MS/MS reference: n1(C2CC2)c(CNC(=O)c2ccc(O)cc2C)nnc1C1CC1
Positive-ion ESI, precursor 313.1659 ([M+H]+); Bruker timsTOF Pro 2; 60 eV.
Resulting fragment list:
major: 77.0388 [C6H5+] 79.0545 [C6H7+] 107.0498 [C7H7O+] 135.0449 [C8H7O2+]. moderate: 68.0497 93.0451 [C5H5N2+] 110.0723 [C5H8N3+] 122.0717 [C6H8N3+] 150.1030 [C8H12N3+] 162.1019 [C9H12N3+]. minor: 94.0659 [C6H8N+] 134.0711 [C7H8N3+] 160.0875 [C9H10N3+].
CCS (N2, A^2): 179.7
